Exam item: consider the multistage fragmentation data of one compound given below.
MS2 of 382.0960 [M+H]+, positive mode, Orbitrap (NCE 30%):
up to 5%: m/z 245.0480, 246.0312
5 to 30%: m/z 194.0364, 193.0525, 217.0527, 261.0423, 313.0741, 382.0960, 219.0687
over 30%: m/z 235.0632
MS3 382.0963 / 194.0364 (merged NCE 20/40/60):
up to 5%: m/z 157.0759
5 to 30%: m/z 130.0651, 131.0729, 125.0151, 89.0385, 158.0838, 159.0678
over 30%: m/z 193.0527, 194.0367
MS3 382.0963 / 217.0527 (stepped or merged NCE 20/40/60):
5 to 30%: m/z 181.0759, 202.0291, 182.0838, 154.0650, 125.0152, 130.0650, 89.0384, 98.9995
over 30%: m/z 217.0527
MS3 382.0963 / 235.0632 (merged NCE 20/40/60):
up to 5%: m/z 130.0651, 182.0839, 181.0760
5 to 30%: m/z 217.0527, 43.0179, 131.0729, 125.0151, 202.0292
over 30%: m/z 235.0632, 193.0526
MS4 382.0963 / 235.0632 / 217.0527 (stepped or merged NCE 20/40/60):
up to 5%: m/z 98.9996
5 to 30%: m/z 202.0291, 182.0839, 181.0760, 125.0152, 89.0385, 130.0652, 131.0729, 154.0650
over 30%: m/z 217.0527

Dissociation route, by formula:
C20H17ClN3O3+, minus C10H8N2O2 gives C10H9ClNO+
C20H17ClN3O3+, minus C8H7NO3 gives C12H10ClN2+
C20H17ClN3O3+, minus C8H5NO2 gives C12H12ClN2O+, minus H2O gives C12H10ClN2+
What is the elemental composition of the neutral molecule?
C20H16ClN3O3
Enter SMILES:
CC(=O)C1=NN(c2cccc(Cl)c2C)C2C(=O)N(c3ccccc3)C(=O)C12
